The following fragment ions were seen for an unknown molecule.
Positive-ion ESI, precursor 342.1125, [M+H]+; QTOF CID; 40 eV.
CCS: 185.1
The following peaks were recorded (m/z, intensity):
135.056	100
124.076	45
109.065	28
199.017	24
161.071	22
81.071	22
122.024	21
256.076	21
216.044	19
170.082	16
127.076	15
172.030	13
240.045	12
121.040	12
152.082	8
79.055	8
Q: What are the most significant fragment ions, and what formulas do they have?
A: 256.076 C10H14N3O3S+, 216.044 C7H10N3O3S+, 199.017 C7H7N2O3S+, 170.082 C8H12NO3+, 161.071 C9H9N2O+, 124.076 C7H10NO+, 109.065 C7H9O+, 81.071 C6H9+
Q: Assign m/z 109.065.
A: C7H9O+
Q: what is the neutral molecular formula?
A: C14H19N3O5S
Q: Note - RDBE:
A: 7
Q: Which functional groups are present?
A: lactone; amide; sulfonamide; pyridine
Q: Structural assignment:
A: N(C)S(=O)(=O)c1ccc(C(=O)NC2(C)CC(C)(C)OC2=O)cn1
